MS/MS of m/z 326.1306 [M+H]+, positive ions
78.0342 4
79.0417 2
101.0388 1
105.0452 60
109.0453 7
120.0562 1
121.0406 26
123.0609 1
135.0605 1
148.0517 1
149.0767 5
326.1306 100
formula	C18H16FN3O2
fragments	149.0767 C10H10F+; 109.0453 C7H6F+; 105.0452 C6H5N2+
diagnostic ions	109.0453 = fluorobenzyl
groups	benzene ring; pyridine; aryl fluoride
name	3-{5-[4-(4-fluorophenyl)oxan-4-yl]-1,2,4-oxadiazol-3-yl}pyridine
smiles	Fc1ccc(C2(c3nc(-c4cccnc4)no3)CCOCC2)cc1
instrument	Bruker timsTOF Pro 2
collision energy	20/40/60 eV combined
ccs	185.1
